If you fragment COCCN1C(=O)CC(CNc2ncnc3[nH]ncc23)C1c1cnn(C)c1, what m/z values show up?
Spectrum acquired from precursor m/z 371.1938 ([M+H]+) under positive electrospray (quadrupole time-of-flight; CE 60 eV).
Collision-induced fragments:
High [>30%]: m/z 148.0624
Mid [5-30%]: m/z 93.0450 / 94.0657 / 95.0606 / 119.0356 / 121.0516 / 121.0765 / 133.0766
Low [<5%]: m/z 80.0501 / 106.0657 / 118.0527 / 161.0717
Ion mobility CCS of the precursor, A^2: 188.6
